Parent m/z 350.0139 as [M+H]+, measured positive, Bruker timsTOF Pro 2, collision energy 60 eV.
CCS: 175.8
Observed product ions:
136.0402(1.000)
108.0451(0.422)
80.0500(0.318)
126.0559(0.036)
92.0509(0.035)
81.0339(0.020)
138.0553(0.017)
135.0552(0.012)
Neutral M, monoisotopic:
349.0062
Any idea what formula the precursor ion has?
C14H13BrN3O3+
Give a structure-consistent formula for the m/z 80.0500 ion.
C5H6N+
What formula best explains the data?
C14H12BrN3O3
Structure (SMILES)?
c1(C)ccc(-c2nc(-c3ccc(Br)o3)no2)c(OCC)n1
